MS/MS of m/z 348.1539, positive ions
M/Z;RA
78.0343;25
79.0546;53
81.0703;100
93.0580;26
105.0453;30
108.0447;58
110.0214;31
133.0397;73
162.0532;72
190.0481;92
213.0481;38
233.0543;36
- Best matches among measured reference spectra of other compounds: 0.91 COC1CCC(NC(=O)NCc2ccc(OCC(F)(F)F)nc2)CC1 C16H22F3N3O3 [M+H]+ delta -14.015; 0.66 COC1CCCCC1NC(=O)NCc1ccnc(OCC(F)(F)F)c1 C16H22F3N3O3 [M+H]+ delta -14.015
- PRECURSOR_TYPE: [M+H]+
- Write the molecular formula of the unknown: C15H20F3N3O3
- Groups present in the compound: alcohol, urea, pyridine, trifluoromethyl
- Candidate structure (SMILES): O=C(NCc1ccc(OCC(F)(F)F)nc1)NC1CCC(CO)C1
- Instrument: Bruker timsTOF Pro 2
- CE: 60 eV
- Collision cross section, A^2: 182.3
